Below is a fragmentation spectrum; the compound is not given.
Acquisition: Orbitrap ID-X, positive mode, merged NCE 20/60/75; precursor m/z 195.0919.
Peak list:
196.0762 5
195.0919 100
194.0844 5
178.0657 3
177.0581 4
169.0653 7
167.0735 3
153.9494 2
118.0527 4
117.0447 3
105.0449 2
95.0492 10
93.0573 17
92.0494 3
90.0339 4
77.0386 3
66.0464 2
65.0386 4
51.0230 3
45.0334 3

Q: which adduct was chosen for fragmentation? [M+H]+
Uncharged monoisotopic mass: 194.0844
Which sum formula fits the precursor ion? C13H11N2+
Determine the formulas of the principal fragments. 194.0844 C13H10N2+; 178.0657 C13H8N+; 177.0581 C13H7N+; 77.0386 C6H5+
Which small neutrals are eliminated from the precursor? H3N (ammonia) to 178.0657
List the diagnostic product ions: 77.0386 = phenyl
Assigned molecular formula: C13H10N2
Equivalents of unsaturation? 10
Class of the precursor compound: Benzoquinolines
Elucidated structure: Nc1c2ccccc2nc2ccccc12
Compound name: aminacrine
